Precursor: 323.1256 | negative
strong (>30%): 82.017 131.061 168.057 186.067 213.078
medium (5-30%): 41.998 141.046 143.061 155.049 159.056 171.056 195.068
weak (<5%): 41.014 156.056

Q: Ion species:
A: [M-H]-
Q: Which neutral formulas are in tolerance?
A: C16H16N6O2 (-1.8 ppm), C18H19F3O2 (-2.6 ppm), C9H21F4N4O2P (-2.9 ppm), C10H21ClF4N4O (-3.5 ppm), C13H25FN2O2S2 (-3.9 ppm); 27 CHNOPSFCl formulas within 5 ppm
Q: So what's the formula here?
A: C16H16N6O2
Q: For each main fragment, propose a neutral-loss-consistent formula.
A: 213.078 C11H9N4O-, 186.067 C10H8N3O-, 168.057 C10H6N3-, 143.061 C9H7N2-, 131.061 C8H7N2-
Q: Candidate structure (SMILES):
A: Cc1noc(CCN2CC(O)=C(c3nc4ccccc4[nH]3)C2=N)n1
Q: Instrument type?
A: Orbitrap ID-X
Q: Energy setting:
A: NCE 60
